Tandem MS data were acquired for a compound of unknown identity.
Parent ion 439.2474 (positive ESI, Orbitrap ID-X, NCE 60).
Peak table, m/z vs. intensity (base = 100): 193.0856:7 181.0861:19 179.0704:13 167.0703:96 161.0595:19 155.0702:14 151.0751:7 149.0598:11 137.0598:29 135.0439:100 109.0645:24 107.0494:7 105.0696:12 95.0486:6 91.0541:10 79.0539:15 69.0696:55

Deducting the [M+H]+ adduct from the precursor gives 439.2474 - 1.0073 = 438.2401 Da.
For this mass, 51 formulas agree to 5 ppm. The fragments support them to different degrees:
C25H36F2O2S -0.6 ppm, 100%
C22H35ClN4O3 +0.8 ppm, 100%
C27H34O5 -1.1 ppm, 100%
C21H35N4O4P +1.2 ppm, 100%
C24H35FO6 -3.8 ppm, 100%
Candidate C27H34O5 preferred (-1.1 ppm, RDBE 11); candidates such as C24H35FO6 achieve the same coverage only with more heteroatom kinds.
Here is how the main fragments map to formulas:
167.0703 C9H11O3+, loss of C18H24O2
137.0598 C8H9O2+, loss of C19H26O3
135.0439 C8H7O2+, loss of C19H28O3
109.0645 C7H9O+, loss of C20H26O4
69.0696 C5H9+, loss of C22H26O5; prenyl cation
Confirmed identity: Licorisoflavan A, C27H34O5, COc1cc2c(c(OC)c1CC=C(C)C)CC(c1ccc(O)c(CC=C(C)C)c1O)CO2
